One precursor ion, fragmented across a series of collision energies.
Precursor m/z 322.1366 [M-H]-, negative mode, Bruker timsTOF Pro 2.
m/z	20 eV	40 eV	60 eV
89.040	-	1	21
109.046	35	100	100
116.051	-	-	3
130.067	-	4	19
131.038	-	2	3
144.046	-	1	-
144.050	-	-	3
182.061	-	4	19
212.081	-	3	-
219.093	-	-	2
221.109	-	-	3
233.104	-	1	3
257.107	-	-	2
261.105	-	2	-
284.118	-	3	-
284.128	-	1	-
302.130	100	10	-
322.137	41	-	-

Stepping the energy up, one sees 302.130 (C19H16N3O-) lose its lead to 109.046 (C7H6F-).
- Write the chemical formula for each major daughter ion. 302.130 C19H16N3O-; 109.046 C7H6F-; 89.040 C7H5-
- Neutral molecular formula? C19H18FN3O
- Structure, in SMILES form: Cc1ccc(-n2nc(C)cc2NC(=O)Cc2ccccc2F)cc1
